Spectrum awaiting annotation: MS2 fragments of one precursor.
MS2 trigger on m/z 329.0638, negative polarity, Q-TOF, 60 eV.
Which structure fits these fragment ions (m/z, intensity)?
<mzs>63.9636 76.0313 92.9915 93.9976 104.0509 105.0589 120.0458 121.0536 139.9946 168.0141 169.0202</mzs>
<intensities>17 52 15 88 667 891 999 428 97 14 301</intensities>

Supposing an [M-H]- ion, M works out to 329.0638 + 1.0073 = 330.0711 Da.
Against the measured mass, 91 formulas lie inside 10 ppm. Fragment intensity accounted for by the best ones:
C11H12F2N6O2S +0.1 ppm, 100%
C13H18N2O4S2 +0.8 ppm, 100%
C9H14F3N4O4P +1.8 ppm, 100%
C8H13F3N6O3S -3.4 ppm, 100%
C13H18N2O4S2 and C11H12F2N6O2S tie on the fragments. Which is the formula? C13H18N2O4S2 (+0.8 ppm, RDBE 6).
Peak-by-peak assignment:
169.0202 C7H7NO2S-, loss of C6H10NO2S
139.9946 C6H4O2S-, loss of C7H13N2O2S
93.9976 CH4NO2S-, loss of C12H13NO2S
76.0313 C6H4-, loss of C7H13N2O4S2
Fragment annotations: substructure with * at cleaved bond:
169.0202 *c1ccc(S(=O)(=O)NC)cc1
93.9976 *S(=O)(=O)NC
76.0313 *c1ccc(*)cc1
Verdict: CNS(=O)(=O)c1ccc(S(=O)(=O)N2CC=C(C)CC2)cc1 (formula C13H18N2O4S2).
